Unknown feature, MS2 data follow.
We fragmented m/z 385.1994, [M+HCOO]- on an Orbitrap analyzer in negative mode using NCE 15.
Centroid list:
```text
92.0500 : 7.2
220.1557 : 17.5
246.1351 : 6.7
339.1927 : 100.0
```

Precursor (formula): C19H25N6O3-
Major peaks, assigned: 339.1927 C18H23N6O-; 246.1351 C12H16N5O-; 220.1557 C11H18N5-; 92.0500 C6H6N-
Annotate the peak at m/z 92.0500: C6H6N-
Determine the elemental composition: C18H24N6O
What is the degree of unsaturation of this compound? 10
Functional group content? tertiary amine; urea; benzene ring; piperazine; pyrimidine
Candidate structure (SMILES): n1c(N2CCN(C)CC2)nc(C)c(NC(=O)Nc2ccccc2)c1C
